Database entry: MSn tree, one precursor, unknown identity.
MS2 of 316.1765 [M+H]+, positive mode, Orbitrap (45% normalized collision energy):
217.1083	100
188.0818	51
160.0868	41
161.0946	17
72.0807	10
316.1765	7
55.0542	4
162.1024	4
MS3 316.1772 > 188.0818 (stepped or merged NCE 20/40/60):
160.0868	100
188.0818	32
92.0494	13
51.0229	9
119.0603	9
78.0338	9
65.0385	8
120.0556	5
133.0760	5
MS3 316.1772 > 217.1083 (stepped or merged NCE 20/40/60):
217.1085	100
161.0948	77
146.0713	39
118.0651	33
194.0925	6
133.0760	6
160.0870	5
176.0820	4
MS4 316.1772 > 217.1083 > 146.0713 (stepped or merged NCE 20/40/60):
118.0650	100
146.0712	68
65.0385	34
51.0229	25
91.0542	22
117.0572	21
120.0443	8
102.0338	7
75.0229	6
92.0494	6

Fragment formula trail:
C16H22N5O2+ -(C6H12N2O)-> C10H10N3O+
C16H22N5O2+ -(C5H9NO)-> C11H13N4O+ -(C3H5NO)-> C8H8N3+
What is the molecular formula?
C16H21N5O2
Give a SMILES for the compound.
C(=O)(c1cc(C)nc2c1c(C)nn2C)N1CC(=O)NCC1(C)C
